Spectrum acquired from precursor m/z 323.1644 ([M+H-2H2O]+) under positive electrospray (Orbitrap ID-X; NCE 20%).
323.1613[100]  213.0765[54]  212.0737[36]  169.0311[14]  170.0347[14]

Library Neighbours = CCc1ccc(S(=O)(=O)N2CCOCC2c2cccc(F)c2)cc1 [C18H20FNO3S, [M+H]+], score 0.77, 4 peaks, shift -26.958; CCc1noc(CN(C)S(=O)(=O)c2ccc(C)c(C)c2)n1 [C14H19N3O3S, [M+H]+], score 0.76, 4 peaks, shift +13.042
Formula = C21H26O5
Rdbe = 9
Smiles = CC(=O)OCC12COC(c3ccc4c(c3)OCO4)C(C(C)=CC1C)C2C
